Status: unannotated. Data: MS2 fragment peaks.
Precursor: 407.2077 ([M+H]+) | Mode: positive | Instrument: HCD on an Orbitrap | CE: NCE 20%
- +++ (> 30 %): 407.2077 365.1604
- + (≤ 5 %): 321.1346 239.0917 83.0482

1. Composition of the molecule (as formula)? C23H26N4O3
2. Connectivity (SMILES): CC(C)n1c(-c2cccc(C(=O)N3CCC4(CC3)OCCO4)c2)nc2cccnc21
